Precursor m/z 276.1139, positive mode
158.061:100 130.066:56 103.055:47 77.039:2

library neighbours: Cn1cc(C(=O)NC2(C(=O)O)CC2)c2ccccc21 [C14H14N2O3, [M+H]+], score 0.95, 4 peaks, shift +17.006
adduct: [M+H]+
formula: C17H13N3O
precursor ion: C17H14N3O+
fragments: 158.061 C10H8NO+, 130.066 C9H8N+
smiles: N#Cc1ccccc1NCc1coc(-c2ccccc2)n1
instrument: Bruker timsTOF Pro 2
collision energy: 20 eV
ccs: 160.6
